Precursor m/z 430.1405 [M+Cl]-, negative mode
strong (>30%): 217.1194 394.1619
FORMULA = C19H21N7O3
PRECURSOR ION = C19H21ClN7O3-
SMILES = Cc1nnc2cc(N3CCN(C(=O)Nc4ccc5c(c4)OCCO5)CC3)cnn12
NAME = N-(2,3-DIHYDRO-1,4-BENZODIOXIN-6-YL)-4-{3-METHYL-[1,2,4]TRIAZOLO[4,3-B]PYRIDAZIN-7-YL}PIPERAZINE-1-CARBOXAMIDE
INSTRUMENT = Orbitrap ID-X
COLLISION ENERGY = NCE 20
